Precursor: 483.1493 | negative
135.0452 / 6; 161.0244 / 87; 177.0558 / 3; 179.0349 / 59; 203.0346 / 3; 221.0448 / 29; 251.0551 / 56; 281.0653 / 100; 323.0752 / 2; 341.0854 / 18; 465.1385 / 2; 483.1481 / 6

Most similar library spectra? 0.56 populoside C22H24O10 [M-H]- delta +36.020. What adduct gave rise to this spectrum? [M-H]-. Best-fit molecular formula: C22H28O12. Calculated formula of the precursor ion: C22H27O12-. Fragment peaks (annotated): 341.0854 C15H17O9-; 281.0653 C13H13O7-; 251.0551 C12H11O6-; 221.0448 C11H9O5-; 179.0349 C9H7O4-; 161.0244 C9H5O3-; 135.0452 C8H7O2-. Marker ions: 179.0349 = caffeate. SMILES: CC(COC1OC(COC(=O)C=Cc2ccc(O)c(O)c2)C(O)C(O)C1O)C1(O)COC(=O)C1. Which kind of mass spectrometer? Orbitrap ID-X. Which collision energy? NCE 30.
